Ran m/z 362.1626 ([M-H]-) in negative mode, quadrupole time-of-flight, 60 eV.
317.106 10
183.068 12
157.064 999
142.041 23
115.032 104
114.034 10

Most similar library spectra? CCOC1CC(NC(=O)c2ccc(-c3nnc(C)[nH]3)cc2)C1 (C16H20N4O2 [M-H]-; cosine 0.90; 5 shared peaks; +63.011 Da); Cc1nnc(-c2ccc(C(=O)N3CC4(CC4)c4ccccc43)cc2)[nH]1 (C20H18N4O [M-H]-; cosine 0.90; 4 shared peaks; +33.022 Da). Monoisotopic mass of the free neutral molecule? 363.1695. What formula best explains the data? C20H21N5O2. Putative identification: N-{4-[(dimethylcarbamoyl)methyl]phenyl}-4-(5-methyl-4H-1,2,4-triazol-3-yl)benzamide. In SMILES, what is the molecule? Cc1nnc(-c2ccc(C(=O)Nc3ccc(CC(=O)N(C)C)cc3)cc2)[nH]1.
